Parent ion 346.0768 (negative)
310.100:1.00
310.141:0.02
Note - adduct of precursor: [M+Cl]-. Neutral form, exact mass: 311.1070. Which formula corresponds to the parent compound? C17H14FN3O2. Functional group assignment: amide, benzene ring, aryl fluoride. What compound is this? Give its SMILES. n1nc(-c2ccc(NC(=O)c3ccc(F)cc3)cc2)oc1CC. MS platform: Orbitrap ID-X. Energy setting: NCE 20.
